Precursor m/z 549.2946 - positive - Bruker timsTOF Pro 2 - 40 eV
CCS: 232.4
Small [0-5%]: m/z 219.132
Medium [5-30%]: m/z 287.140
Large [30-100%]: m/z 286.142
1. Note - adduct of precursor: [2M+Na]+
2. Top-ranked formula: C15H21NO3
